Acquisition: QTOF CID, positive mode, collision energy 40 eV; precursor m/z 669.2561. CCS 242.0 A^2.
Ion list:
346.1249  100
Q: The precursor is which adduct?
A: [2M+Na]+
Q: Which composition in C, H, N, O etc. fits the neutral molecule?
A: C14H20F3NO4
